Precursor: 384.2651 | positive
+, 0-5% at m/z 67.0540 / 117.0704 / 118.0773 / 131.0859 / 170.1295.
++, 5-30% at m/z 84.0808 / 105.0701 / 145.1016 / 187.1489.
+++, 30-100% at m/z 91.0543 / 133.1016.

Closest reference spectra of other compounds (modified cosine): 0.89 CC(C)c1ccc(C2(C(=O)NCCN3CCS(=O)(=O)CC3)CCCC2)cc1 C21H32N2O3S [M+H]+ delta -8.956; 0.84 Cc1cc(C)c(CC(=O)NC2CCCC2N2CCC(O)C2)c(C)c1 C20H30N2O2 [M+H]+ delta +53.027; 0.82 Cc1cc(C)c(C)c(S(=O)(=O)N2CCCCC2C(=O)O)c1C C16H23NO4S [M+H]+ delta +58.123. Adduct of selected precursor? [M+H]+. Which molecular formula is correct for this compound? C23H33N3O2. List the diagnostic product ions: 91.0543 = benzyl/tropylium; 84.0808 = tetrahydropyridinium (piperidine type). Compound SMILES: CC(C)c1ccc(C2(C(=O)N3CCCC(N4CCNC4=O)C3)CCCC2)cc1. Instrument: Bruker timsTOF Pro 2. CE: 60 eV. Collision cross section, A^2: 192.3.
